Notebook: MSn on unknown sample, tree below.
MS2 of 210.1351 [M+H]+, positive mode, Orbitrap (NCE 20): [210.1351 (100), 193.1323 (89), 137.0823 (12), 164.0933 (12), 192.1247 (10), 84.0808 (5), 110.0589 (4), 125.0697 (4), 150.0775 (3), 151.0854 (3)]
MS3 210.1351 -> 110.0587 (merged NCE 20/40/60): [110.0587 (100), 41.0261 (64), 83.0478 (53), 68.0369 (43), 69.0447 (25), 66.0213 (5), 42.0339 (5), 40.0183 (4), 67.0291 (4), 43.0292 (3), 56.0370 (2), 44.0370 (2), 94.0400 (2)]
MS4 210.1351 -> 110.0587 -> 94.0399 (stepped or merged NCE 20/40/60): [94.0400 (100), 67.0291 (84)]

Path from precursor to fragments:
C9H16N5O+ -(C5H10NO)-> C4H6N4+ -(H2N)-> C4H4N3+
1. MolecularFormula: C9H15N5O
2. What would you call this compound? minoxidil
3. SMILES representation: N=c1nc(N2CCCCC2)cc(N)n1O
